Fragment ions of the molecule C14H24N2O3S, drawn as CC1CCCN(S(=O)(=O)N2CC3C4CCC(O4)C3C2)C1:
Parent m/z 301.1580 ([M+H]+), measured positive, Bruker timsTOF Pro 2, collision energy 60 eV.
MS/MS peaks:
strong (>30%): 68.0498 [C4H6N+] 77.0388 [C6H5+] 84.0810 [C5H10N+] 91.0543 [C7H7+] 93.0703 [C7H9+] 95.0855 [C7H11+] 98.0965 [C6H12N+]
medium (5-30%): 67.0547 [C5H7+] 79.0547 [C6H7+] 80.0498 [C5H6N+] 82.0650 [C5H8N+] 94.0651 [C6H8N+]
CCS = 160.6
